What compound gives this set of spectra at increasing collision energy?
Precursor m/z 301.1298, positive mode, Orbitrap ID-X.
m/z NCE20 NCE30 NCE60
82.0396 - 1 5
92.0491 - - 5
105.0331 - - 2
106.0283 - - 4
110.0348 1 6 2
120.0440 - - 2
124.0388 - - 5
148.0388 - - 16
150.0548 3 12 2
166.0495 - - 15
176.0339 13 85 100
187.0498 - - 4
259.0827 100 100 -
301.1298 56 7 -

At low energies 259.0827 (C12H11N4O3+) dominates the spectrum; 176.0339 (C9H6NO3+) does so at high energies.
{"adduct": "[M+H]+", "fragments": "259.0827 C12H11N4O3+; 176.0339 C9H6NO3+; 150.0548 C8H8NO2+; 148.0388 C8H6NO2+", "formula": "C15H16N4O3", "smiles": "CC(C)n1cc(NC(=O)c2ccc3c(c2)NC(=O)CO3)cn1"}
